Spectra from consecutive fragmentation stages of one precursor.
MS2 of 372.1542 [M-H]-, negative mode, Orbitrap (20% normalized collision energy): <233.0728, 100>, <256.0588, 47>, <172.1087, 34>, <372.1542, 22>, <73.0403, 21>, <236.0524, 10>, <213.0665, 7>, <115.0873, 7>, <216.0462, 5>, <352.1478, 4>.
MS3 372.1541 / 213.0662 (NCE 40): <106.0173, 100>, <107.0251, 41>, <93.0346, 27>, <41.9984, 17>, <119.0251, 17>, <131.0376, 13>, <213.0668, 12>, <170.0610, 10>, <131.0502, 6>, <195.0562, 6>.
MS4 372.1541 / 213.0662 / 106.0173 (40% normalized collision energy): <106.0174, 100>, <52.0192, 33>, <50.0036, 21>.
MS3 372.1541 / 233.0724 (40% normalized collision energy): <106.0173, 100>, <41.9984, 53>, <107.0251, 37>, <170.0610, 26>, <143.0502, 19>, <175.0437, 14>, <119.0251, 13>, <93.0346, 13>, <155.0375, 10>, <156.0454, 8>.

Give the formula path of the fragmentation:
C17H21F3N3O3-, minus C5H12F3NO gives C12H9N2O2-, minus C7H7O gives C5H2N2O-
What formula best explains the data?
C17H22F3N3O3
Give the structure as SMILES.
CC(C)(C)NC(=O)NC(=O)CNC1Cc2ccccc2OC1C(F)(F)F
